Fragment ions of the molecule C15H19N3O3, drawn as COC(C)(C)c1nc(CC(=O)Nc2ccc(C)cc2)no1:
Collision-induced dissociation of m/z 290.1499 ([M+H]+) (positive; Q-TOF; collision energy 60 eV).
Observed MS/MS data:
- major [over 30%]: 93.058 [C6H7N+]; 91.055 [C7H7+]; 73.065 [C4H9O+]
- moderate [5 to 30%]: 108.081 [C7H10N+]; 106.066 [C7H8N+]
- minor [up to 5%]: 118.065 [C8H8N+]; 79.055 [C6H7+]; 77.039 [C6H5+]
